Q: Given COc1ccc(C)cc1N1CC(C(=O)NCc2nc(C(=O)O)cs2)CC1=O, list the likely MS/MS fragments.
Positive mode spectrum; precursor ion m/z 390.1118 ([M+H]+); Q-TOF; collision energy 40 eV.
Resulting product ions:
+++ (above 30% of base peak) | 150.092 [C9H12NO+] / 135.068 [C8H9NO+]
++ (5-30%) | 204.102 [C12H14NO2+] / 176.108 [C11H14NO+] / 134.061 [C8H8NO+]
+ (below 5%) | 223.018 / 163.063 [C9H9NO2+] / 162.055 [C9H8NO2+] / 141.012 [C5H5N2OS+] / 132.081 [C9H10N+] / 122.097 [C8H12N+] / 107.073 [C7H9N+]
CCS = 185.3
